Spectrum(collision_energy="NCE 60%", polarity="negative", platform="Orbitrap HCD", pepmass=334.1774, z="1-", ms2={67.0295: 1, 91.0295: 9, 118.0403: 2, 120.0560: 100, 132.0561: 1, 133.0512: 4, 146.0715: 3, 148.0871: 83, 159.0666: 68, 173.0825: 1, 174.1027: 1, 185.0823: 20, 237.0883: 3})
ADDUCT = [M-H]-
NEUTRAL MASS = 335.1858
PRECURSOR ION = C18H20N7-
FRAGMENTS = 185.0823 C10H9N4-; 159.0666 C8H7N4-; 148.0871 C8H10N3-; 120.0560 C6H6N3-; 91.0295 C5H3N2-
FORMULA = C18H21N7
RDBE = 12
GROUPS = piperazine; pyrimidine
SMILES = c1nc(C2CCC2)cc(N2CCN(c3ncnc4cc[nH]c34)CC2)n1
